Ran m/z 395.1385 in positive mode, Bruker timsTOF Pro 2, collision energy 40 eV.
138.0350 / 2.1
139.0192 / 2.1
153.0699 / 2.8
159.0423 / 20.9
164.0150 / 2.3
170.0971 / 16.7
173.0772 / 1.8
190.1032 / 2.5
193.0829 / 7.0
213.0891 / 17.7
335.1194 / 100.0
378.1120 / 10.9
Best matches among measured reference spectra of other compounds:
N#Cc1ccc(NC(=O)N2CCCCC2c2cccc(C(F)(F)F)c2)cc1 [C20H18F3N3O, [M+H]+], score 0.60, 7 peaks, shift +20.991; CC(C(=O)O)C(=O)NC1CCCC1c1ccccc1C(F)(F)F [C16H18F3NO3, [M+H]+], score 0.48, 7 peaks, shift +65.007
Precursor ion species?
[M+H]+
Molecular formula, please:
C20H18F4N2O2
What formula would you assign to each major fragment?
378.1120 C20H16F4NO2+; 335.1194 C20H16FN2O2+; 213.0891 C12H12F3+
Library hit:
2-fluoro-5-{1-[3-(trifluoromethyl)phenyl]cyclopentaneamido}benzamide
Proposed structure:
NC(=O)c1cc(NC(=O)C2(c3cccc(C(F)(F)F)c3)CCCC2)ccc1F
